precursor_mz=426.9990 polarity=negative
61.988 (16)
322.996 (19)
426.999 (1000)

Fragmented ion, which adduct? [M-H]-. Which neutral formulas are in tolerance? C28H9ClOS (0.0 ppm), C16H16Cl2F2O5S (-0.2 ppm), C17H12Cl2F2N4OS (-3.3 ppm), C16H11F2N2O6PS (+4.5 ppm); 165 CHNOPSFCl formulas within 5 ppm. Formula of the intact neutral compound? C17H12Cl2F2N4OS. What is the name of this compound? BMS-3. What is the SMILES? c1(-c2cc(C(F)F)nn2-c2c(Cl)cccc2Cl)cnc(NC(=O)C2CC2)s1. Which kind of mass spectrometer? Orbitrap ID-X. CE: NCE 20%.
